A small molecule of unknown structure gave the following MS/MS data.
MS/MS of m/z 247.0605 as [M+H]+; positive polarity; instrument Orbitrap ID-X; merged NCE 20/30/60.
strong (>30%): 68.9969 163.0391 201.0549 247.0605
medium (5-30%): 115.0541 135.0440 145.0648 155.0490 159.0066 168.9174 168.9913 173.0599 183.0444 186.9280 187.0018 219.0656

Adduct [M+H]+ -> M = 247.0605 - 1.0073 = 246.0532 Da
12 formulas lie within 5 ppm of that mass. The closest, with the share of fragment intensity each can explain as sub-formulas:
C6H16ClN2O4P -1.6 ppm, 55%
C13H10O5 +1.6 ppm, 82%
C8H13F3O3S -2.1 ppm, 42%
C11H12F2O2S +2.5 ppm, 75%
C10H11FO6 -3.0 ppm, 37%
C13H10O5 explains m/z 183.0444 as C12H7O2+, a fragment for which C11H12F2O2S has no subformula.
C13H10O5 accounts for the largest share of fragment intensity and is selected (+1.6 ppm, RDBE 9).
Peak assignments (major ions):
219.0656 C12H11O4+, loss of carbon monoxide (CO)
201.0549 C12H9O3+, loss of CH2O2
183.0444 C12H7O2+, loss of CH4O3
135.0440 C8H7O2+, loss of C5H4O3
Suggested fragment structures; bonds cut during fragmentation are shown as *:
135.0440 *C=Cc1ccc(O)c(O)c1
Conclusion: hispidin, C13H10O5, O=c1cc(O)cc(C=Cc2ccc(O)c(O)c2)o1.
Which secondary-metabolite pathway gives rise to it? Shikimates and Phenylpropanoids > Styrylpyrones > Kavalactones and derivatives
Family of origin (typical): Hymenochaetaceae
